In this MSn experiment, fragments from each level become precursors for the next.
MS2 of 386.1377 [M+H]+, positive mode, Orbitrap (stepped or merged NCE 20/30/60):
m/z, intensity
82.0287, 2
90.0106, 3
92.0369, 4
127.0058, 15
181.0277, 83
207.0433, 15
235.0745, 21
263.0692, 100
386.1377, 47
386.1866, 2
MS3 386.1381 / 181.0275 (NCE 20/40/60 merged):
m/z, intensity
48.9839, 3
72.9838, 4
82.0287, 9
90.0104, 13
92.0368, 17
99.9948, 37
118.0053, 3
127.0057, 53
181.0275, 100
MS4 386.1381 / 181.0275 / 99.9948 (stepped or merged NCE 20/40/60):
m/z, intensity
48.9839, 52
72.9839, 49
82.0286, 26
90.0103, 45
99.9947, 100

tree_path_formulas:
C19H21ClN5O2+, minus C12H15NO2 gives C7H6ClN4+
1. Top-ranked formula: C19H20ClN5O2
2. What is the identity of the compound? 1-{8-CHLORO-[1,2,4]TRIAZOLO[4,3-A]PYRIDIN-3-YL}-N-(3-METHOXYPHENYL)PIPERIDINE-4-CARBOXAMIDE
3. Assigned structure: COc1cccc(NC(=O)C2CCN(c3nnc4c(Cl)cccn34)CC2)c1
